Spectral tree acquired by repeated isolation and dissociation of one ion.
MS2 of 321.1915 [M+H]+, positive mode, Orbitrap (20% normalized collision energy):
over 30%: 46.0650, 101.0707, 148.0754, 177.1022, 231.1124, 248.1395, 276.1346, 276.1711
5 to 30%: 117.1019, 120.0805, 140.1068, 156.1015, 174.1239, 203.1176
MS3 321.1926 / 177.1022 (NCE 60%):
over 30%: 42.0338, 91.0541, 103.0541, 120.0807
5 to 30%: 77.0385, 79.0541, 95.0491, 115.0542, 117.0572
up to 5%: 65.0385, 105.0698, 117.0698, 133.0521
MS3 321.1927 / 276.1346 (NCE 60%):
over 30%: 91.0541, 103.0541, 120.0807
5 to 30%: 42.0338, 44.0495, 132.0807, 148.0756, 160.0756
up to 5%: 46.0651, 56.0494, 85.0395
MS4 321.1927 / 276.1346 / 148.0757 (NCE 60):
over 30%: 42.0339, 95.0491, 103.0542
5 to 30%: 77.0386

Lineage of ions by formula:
C16H25N4O3+, minus C6H12N2O2 gives C10H13N2O+
C16H25N4O3+, minus C2H7N gives C14H18N3O3+, minus C5H8N2O2 gives C9H10NO+
- What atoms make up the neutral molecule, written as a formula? C16H24N4O3
- Canonical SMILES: C(=O)(CNC(C)(C(N)=O)c1ccccc1)NC(C)C(=O)N(C)C
